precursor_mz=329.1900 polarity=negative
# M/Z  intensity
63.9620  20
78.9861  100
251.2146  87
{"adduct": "[M-H]-", "neutral_mass": "330.1977", "formula": "C16H30N2O3S", "fragments": "251.2146 C15H27N2O-; 78.9861 CH3O2S-; 63.9620 O2S-", "groups": "amide; sulfonamide; piperidine; long alkyl chain", "smiles": "C1CCCCCC(CNC(=O)C2CCCCN2S(C)(=O)=O)C1", "instrument": "Bruker timsTOF Pro 2", "collision_energy": "40 eV", "ccs": "184.0"}
